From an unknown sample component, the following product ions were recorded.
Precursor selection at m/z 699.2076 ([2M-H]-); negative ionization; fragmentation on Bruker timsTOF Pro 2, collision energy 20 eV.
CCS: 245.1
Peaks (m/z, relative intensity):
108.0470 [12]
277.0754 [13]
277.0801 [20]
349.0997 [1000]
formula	C17H16F2N2O4
groups	carboxylic acid; amide; benzene ring; aryl fluoride
smiles	O=C(O)CCN(Cc1cccc(F)c1F)C(=O)c1cc(C2CC2)on1
